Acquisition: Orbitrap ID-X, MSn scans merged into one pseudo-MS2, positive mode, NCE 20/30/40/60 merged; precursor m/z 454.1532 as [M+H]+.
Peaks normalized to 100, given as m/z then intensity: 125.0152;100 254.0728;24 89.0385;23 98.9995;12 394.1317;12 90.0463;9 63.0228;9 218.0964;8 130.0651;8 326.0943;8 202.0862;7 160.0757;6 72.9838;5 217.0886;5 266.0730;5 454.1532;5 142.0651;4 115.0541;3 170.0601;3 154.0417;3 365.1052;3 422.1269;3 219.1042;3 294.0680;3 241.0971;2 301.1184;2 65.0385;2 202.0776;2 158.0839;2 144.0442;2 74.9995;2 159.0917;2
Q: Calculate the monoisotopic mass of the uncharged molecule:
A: 453.1455
Q: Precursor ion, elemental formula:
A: C24H25ClN3O4+
Q: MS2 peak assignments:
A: 394.1317 C22H21ClN3O2+, 125.0152 C7H6Cl+, 89.0385 C7H5+
Q: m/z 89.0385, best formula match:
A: C7H5+
Q: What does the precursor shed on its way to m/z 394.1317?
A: C2H4O2
Q: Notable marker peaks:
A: 130.0651 = indolylmethyl (quinolinium); 125.0152 = chlorobenzyl
Q: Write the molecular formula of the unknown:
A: C24H24ClN3O4
Q: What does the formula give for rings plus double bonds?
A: 14
Q: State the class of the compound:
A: Peptidomimetics / Hybrid peptides
Q: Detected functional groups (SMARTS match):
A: ester, amide, lactam, methoxy, benzene ring, indole, aryl chloride
Q: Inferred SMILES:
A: COC(=O)C(Cc1c[nH]c2ccccc12)NC(=O)C1CC(=O)N(Cc2ccc(Cl)cc2)C1
